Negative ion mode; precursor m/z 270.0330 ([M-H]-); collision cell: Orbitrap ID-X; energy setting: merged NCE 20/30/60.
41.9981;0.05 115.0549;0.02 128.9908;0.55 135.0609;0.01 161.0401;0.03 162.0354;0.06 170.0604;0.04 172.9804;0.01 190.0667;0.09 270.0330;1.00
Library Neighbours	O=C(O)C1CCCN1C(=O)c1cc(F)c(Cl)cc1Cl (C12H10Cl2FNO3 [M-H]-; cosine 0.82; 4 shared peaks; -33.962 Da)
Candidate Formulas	C11H11FNO4P (-2.6 ppm), C12H11ClFNO3 (-3.2 ppm), C11H8F3N3S (+4.3 ppm); 16 CHNOPSFCl formulas within 5 ppm
Formula	C12H11ClFNO3
Diagnostic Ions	41.9981 = cyanate
Groups	carboxylic acid; amide; benzene ring; pyrrolidine; aryl fluoride; aryl chloride
Smiles	O=C(O)C1CCCN1C(=O)c1cccc(F)c1Cl
